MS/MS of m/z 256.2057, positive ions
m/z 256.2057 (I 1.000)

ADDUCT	[M+H]+
CANDIDATE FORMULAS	C8H23F2N7 (+0.5 ppm), C18H25N (-1.1 ppm)
FORMULA	C18H25N
PRECURSOR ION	C18H26N+
INSTRUMENT	Orbitrap ID-X
COLLISION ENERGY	NCE 20%
